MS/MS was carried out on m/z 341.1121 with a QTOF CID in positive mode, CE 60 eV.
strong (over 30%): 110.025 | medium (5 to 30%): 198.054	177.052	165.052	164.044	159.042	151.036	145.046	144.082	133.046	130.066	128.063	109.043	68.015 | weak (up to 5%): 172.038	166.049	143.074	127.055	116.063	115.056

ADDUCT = [M+H]+
NEUTRAL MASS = 340.1035
PRECURSOR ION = C16H16F3N2O3+
FRAGMENTS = 198.054 C10H7F3N+, 177.052 C8H8F3O+, 159.042 C8H6F3+
FORMULA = C16H15F3N2O3
RDBE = 9
GROUPS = amide; benzene ring; morpholine; trifluoromethyl
SMILES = c1(C2CN(C(=O)c3ncoc3C)CCO2)ccc(C(F)(F)F)cc1
NAME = 4-(5-methyl-1,3-oxazole-4-carbonyl)-2-[4-(trifluoromethyl)phenyl]morpholine
